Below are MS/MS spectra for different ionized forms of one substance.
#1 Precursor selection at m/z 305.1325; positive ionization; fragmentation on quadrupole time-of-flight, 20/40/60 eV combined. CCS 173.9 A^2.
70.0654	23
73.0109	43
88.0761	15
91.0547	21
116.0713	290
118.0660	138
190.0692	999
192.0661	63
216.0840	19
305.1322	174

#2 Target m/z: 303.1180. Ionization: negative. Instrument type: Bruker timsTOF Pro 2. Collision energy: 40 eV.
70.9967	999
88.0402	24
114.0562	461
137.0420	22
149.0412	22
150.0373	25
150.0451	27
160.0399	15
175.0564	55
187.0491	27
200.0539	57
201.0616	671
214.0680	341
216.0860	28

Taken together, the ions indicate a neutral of 304.1252 from 305.1325 as [M+H]+, 304.1253 from 303.1180 as [M-H]-.
1. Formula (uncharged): C16H20N2O2S
2. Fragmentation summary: from the [M-H]- precursor, 214.0680 C13H12NS-; 201.0616 C12H11NS-; 200.0539 C12H10NS-; 114.0562 C5H8NO2-
3. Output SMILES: Cc1ccc(-c2nc(C)c(C(C)N(C)CC(=O)O)s2)cc1
